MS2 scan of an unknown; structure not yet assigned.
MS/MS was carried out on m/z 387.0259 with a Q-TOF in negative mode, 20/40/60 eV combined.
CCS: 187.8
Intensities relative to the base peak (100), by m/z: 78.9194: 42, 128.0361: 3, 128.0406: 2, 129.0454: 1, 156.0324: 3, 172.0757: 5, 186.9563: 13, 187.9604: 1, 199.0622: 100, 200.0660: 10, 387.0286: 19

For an [M-H]- ion, the uncharged species has mass 387.0259 + 1.0073 = 388.0332 Da.
Allowing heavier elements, C17H14BrFN4O fits at -0.8 ppm (RDBE 12).
How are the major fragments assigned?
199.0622 C10H7N4O-, loss of C7H6BrF
186.9563 C7H5BrF-, loss of C10H8N4O
78.9194 Br-, loss of C17H13FN4O; bromide
Here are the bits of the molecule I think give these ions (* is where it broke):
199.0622 *C(=O)Nc1ccc(-c2nc(C)n[nH]2)cc1
186.9563 *Cc1cc(F)ccc1Br
We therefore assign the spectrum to Cc1n[nH]c(-c2ccc(NC(=O)Cc3cc(F)ccc3Br)cc2)n1, a compound of formula C17H14BrFN4O.
